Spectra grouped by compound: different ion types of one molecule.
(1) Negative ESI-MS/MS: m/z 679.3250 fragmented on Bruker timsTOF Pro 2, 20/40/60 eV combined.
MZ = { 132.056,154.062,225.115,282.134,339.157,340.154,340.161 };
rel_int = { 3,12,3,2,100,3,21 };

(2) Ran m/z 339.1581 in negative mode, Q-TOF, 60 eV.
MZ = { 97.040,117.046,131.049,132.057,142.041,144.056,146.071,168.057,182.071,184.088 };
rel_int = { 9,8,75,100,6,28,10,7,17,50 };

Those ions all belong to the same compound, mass 340.1661 from 679.3250 as [2M-H]-, 340.1654 from 339.1581 as [M-H]-.
FORMULA	C17H20N6O2
FRAGMENTS	from the [2M-H]- precursor, 339.157 C17H19N6O2-, 154.062 C6H8N3O2-, 132.056 C7H6N3-
SMILES	Cn1c(N2CCC(Nc3nc4ccccc4[nH]3)C2)cc(=O)n(C)c1=O
NAME	6-[(3R)-3-[(1H-1,3-benzodiazol-2-yl)amino]pyrrolidin-1-yl]-1,3-dimethyl-1,2,3,4-tetrahydropyrimidine-2,4-dione
